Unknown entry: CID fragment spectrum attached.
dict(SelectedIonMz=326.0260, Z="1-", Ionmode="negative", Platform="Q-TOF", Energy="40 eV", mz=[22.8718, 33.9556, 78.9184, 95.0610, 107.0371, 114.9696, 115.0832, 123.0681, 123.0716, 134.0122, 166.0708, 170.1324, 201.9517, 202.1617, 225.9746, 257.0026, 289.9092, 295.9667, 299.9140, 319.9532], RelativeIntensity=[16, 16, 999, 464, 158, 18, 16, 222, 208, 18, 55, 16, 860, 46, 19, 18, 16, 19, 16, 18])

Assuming [M-H]-, what neutral mass results? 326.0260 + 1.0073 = 327.0333 Da.
The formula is C11H14BrN5O2 (+0.6 ppm, RDBE 7).
Fragments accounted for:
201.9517 C6H5BrNO2-, loss of C5H8N4
123.0681 C5H7N4-, loss of C6H6BrNO2
107.0371 C4H3N4-, loss of C7H10BrNO2
78.9184 Br-, loss of C11H13N5O2; bromide
Proposed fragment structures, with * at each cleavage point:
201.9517 *NC(=O)c1oc(Br)cc1C
123.0681 *C(CCC)c1nnn[nH]1
107.0371 *CCC(*)c1nnn[nH]1
Result: 5-bromo-3-methyl-N-[1-(1H-1,2,3,4-tetrazol-5-yl)butyl]furan-2-carboxamide | C11H14BrN5O2 | CCCC(NC(=O)c1oc(Br)cc1C)c1nnn[nH]1
